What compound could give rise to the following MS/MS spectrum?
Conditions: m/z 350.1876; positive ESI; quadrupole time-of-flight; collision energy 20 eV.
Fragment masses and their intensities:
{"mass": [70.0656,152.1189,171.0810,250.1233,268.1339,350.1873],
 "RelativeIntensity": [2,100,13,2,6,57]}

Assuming [M+H]+, what neutral mass results? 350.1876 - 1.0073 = 349.1803 Da.
Taking C21H23N3O2 from the 38 candidates at 10 ppm (+3.7 ppm error, RDBE 12).
Main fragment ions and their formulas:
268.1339 C17H18NO2+, loss of C4H6N2
171.0810 C12H11O+, loss of C9H13N3O
152.1189 C8H14N3+, loss of C13H10O2
Cleavage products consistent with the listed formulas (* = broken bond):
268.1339 *C1CCN(C(=O)Cc2cccc3ccc(OC)cc23)C1
171.0810 *Cc1cccc2ccc(OC)cc12
152.1189 *N1CCC(n2cc(C)cn2)C1
Name: 2-(7-methoxynaphthalen-1-yl)-1-[3-(4-methyl-1H-pyrazol-1-yl)pyrrolidin-1-yl]ethan-1-one; Formula: C21H23N3O2; SMILES: COc1ccc2cccc(CC(=O)N3CCC(n4cc(C)cn4)C3)c2c1
